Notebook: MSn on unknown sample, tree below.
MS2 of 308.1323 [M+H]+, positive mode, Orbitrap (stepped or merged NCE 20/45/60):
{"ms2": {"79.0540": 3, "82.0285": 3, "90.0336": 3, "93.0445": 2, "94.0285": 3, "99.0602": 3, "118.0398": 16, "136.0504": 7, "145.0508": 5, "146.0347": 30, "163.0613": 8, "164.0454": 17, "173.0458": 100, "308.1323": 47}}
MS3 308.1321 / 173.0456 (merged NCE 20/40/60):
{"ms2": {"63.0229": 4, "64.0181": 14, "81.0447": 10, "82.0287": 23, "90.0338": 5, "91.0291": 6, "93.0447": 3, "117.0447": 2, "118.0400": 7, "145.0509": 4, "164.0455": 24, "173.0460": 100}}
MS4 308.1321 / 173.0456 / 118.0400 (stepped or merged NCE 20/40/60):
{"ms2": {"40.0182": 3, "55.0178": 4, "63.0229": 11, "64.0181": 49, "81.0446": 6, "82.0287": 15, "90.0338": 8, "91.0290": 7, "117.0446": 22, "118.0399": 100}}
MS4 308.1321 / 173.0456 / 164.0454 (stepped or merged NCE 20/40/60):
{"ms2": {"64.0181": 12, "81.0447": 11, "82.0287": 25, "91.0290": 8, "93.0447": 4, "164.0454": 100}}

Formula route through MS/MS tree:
C14H16F2N5O+, minus C6H11F2N gives C8H5N4O+, minus C2HNO gives C6H4N3+
FORMULA: C14H15F2N5O
SMILES: O=C(NC1CCC(F)(F)CC1)c1cccnc1-n1cncn1
